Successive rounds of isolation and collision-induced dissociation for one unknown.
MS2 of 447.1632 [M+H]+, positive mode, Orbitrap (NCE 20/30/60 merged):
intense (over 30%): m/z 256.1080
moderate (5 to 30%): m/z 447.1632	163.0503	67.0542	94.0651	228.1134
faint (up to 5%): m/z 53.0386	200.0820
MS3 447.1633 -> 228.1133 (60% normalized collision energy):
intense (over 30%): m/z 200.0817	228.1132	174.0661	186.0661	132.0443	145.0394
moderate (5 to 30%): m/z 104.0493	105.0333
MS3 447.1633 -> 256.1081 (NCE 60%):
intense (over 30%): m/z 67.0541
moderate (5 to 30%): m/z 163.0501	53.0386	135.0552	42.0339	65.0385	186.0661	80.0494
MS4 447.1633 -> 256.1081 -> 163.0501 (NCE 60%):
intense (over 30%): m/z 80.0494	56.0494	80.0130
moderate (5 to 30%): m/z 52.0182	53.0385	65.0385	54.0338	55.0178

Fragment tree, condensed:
C22H22F3N4O3+ -(C9H8F3NO2)-> C13H14N3O+
C22H22F3N4O3+ -(C8H8F3NO)-> C14H14N3O2+
FORMULA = C22H21F3N4O3
SMILES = COc1ccc(C(F)(F)F)cc1NC(=O)C1CCCN(c2ccc(-c3ccco3)nn2)C1
